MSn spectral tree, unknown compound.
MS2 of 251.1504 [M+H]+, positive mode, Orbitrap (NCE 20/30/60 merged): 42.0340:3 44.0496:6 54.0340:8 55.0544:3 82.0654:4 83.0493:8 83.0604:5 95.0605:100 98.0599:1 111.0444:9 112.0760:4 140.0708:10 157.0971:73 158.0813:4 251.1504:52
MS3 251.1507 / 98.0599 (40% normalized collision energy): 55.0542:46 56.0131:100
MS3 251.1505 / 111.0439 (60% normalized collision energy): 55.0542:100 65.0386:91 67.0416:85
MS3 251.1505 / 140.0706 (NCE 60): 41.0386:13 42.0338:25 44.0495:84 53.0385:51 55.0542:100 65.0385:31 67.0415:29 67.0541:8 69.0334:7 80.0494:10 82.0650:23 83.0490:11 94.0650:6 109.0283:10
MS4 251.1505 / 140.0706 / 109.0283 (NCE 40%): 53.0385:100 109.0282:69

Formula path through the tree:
C12H19N4O2+, minus C7H11N3O gives C5H8NO+
C12H19N4O2+, minus C6H12N4 gives C6H7O2+
C12H19N4O2+, minus C5H9N3 gives C7H10NO2+, minus CH5N gives C6H5O2+
Chemical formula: C12H18N4O2
Identify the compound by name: rac-(3aR,6aR)-N-[(5-methyl-1H-imidazol-4-yl)methyl]-hexahydro-1H-furo[3,4-c]pyrrole-3a-carboxamide
What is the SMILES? Cc1[nH]cnc1CNC(=O)C12CNCC1COC2
